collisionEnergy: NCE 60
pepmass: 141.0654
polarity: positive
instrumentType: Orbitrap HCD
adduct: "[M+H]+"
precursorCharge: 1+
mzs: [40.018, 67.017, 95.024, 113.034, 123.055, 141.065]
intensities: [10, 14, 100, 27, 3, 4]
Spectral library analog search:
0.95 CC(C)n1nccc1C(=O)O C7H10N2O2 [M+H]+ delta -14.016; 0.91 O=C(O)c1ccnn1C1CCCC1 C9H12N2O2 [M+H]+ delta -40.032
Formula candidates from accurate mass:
C6H8N2O2 (-3.2 ppm)
Proposed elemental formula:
C6H8N2O2
Proposed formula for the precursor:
C6H9N2O2+
Assigned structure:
CCn1ccc(C(=O)O)n1
Compound:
1-Ethyl-1H-pyrazole-3-carboxylic acid
